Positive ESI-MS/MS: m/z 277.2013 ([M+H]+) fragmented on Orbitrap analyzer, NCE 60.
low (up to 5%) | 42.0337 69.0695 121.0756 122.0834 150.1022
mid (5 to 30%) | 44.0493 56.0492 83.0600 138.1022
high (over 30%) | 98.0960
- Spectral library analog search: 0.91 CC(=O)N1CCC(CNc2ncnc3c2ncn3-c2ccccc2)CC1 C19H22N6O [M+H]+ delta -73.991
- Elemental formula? C15H24N4O
- Major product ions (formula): 138.1022 C7H12N3+, 98.0960 C6H12N+, 44.0493 C2H6N+
- Notes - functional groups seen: amide; piperidine; pyrimidine
- Canonical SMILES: CCc1nc(C)cc(NCC2CCN(C(C)=O)CC2)n1
